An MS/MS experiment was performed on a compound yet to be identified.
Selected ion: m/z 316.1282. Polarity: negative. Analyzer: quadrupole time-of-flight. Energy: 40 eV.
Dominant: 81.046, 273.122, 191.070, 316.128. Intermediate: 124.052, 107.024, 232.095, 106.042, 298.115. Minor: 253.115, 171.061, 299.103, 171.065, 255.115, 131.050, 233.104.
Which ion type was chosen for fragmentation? [M-H]-
Chemical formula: C14H18F3N3O2
Canonical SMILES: NC(=O)c1cc(NC(=O)CC2CCC(C(F)(F)F)CC2)c[nH]1
